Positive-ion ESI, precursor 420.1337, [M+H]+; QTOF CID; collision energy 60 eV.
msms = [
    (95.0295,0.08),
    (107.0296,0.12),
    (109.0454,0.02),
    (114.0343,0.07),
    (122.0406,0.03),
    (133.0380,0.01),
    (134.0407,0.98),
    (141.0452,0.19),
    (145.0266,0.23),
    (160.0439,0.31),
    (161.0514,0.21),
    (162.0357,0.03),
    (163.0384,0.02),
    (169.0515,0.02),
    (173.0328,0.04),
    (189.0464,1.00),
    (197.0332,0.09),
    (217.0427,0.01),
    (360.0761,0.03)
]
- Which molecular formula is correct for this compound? C21H17F4N3O2
- Name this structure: 1-(4-fluorophenyl)-4-oxo-N-(propan-2-yl)-N-[4-(trifluoromethyl)phenyl]-1,4-dihydropyridazine-3-carboxamide
- Structure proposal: CC(C)N(C(=O)c1nn(-c2ccc(F)cc2)ccc1=O)c1ccc(C(F)(F)F)cc1
